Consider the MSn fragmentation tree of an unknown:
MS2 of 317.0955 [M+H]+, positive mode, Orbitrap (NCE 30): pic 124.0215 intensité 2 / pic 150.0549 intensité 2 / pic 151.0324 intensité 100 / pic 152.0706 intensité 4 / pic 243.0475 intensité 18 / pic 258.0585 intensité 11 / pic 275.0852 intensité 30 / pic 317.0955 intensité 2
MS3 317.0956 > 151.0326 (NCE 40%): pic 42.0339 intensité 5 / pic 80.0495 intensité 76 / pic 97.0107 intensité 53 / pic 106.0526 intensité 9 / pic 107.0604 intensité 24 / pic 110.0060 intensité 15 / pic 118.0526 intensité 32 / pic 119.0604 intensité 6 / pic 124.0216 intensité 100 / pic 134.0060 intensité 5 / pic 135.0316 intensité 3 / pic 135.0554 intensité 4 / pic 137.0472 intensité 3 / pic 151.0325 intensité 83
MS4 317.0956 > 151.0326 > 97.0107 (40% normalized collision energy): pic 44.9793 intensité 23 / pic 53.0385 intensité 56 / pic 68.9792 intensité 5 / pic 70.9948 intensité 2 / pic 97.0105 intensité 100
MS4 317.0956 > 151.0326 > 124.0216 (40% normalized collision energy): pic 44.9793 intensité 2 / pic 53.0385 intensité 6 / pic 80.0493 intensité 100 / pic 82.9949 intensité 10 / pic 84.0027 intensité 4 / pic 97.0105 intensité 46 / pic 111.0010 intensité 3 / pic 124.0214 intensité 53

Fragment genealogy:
C16H17N2O3S+ -(C9H10O3)-> C7H7N2S+ -(C2H2N2)-> C5H5S+
C16H17N2O3S+ -(C9H10O3)-> C7H7N2S+ -(CHN)-> C6H6NS+
Which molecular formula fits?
C16H16N2O3S
Best-matching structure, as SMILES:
COc1ccc(C2CC(c3ccsc3)=NN2C(C)=O)cc1O
